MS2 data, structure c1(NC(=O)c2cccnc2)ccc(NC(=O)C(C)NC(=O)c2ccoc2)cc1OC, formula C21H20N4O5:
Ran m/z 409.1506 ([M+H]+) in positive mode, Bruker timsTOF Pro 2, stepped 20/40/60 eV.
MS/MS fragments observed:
244.1086:999[C13H14N3O2+] 95.0136:707[C5H3O2+] 138.0558:228[C7H8NO2+] 138.0793:106[C7H10N2O+] 166.0507:98[C8H8NO3+] 106.0295:79[C6H4NO+] 123.0562:73[C6H7N2O+] 229.0847:62 79.0422:50[C5H5N+] 409.1510:33[C21H21N4O5+] 228.0775:30[C12H10N3O2+] 212.0828:30[C12H10N3O+] 78.0341:24[C5H4N+]
